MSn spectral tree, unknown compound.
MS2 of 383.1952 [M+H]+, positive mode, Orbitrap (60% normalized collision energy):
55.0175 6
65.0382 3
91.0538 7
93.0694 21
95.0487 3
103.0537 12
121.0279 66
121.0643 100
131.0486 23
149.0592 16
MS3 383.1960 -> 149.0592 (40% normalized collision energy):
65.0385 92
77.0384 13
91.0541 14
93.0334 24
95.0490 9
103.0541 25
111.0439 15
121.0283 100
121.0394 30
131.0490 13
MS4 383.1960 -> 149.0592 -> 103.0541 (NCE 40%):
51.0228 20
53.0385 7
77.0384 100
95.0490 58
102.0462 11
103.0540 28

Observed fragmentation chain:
C22H27N2O4+ -(C13H18N2O2)-> C9H9O2+ -(CH2O2)-> C8H7+
{"formula": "C22H26N2O4", "smiles": "CCOc1ccc(N2CC(CNC(=O)c3ccccc3OCC)CC2=O)cc1"}
